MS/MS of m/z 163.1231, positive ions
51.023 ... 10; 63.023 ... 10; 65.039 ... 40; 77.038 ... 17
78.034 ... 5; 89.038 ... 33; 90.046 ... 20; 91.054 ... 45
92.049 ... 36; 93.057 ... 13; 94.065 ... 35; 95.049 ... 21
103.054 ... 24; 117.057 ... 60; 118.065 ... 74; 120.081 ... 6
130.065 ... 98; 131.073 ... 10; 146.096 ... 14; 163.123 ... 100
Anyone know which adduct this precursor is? [M+H]+
Mass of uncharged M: 162.1157
Candidate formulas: C10H14N2 (+0.8 ppm)
What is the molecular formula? C10H14N2
MS2 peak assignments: 130.065 C9H8N+; 118.065 C8H8N+; 117.057 C8H7N+; 94.065 C6H8N+; 92.049 C6H6N+; 91.054 C7H7+; 89.038 C7H5+; 65.039 C5H5+
The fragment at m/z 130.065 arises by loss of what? CH7N
Name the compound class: Alkaloids and derivatives
Inferred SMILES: c1cncc(C2CCCCN2)c1
Q: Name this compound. 3-(piperidin-2-yl)pyridine
Known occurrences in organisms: Nicotiana glauca, Anabasis aphylla and others
Instrument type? Orbitrap ID-X, MSn scans merged into one pseudo-MS2
Which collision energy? NCE 20/40/45/60 merged
